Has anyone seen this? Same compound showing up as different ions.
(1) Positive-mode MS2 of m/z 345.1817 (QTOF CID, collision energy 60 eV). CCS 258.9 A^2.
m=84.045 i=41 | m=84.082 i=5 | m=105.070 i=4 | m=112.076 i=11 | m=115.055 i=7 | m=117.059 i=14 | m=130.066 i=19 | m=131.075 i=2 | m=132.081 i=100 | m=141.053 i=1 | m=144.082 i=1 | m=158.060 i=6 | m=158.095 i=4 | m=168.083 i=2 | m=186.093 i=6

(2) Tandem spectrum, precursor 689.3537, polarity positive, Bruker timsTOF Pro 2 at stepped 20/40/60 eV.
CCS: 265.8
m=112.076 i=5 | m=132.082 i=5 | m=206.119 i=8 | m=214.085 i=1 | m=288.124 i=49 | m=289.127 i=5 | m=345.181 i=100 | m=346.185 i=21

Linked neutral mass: 344.1744 from 345.1817 as [M+H]+, 344.1732 from 689.3537 as [2M+H]+
Question: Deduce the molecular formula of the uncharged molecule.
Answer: C19H24N2O4
Question: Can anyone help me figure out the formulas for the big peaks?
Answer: from the [2M+H]+ precursor, 345.181 C19H25N2O4+; 288.124 C16H18NO4+; 206.119 C12H16NO2+; 132.082 C9H10N+; 112.076 C6H10NO+
Question: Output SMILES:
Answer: CCOC(=O)C1CCN(C(=O)C2CC(=O)N(CC)C2)c2ccccc21
